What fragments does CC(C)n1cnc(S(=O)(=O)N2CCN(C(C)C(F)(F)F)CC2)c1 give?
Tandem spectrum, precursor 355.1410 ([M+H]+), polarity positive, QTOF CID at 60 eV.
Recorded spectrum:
>30%: m/z 140.069
5-30%: m/z 113.108, 138.054
<5%: m/z 90.072, 98.085, 120.063, 124.038, 130.992, 152.069
Ion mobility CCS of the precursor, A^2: 173.6
